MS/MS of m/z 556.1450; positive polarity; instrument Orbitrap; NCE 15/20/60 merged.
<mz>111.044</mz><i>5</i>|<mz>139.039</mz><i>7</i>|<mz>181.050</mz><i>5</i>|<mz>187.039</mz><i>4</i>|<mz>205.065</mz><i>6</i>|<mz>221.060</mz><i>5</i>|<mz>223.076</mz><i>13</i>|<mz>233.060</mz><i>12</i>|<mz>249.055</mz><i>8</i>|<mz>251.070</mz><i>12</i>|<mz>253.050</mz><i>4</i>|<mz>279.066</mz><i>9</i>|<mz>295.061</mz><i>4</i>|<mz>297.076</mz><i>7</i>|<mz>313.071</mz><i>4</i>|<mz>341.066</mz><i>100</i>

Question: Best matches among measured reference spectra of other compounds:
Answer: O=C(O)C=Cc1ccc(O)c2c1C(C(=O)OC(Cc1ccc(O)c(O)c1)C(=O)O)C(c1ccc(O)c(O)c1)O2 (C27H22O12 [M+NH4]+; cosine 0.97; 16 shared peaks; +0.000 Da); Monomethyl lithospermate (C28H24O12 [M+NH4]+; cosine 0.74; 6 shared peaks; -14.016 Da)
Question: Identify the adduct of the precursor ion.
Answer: [M+NH4]+
Question: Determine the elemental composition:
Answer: C27H22O12
Question: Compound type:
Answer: Phenylpropanoids and polyketides / 2-arylbenzofuran flavonoids
Question: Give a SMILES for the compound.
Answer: O=C(C=Cc1ccc(O)c2c1C(C(=O)O)C(c1ccc(O)c(O)c1)O2)OC(Cc1ccc(O)c(O)c1)C(=O)O
Question: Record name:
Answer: Lithospermic acid
Question: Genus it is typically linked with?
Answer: Salvia
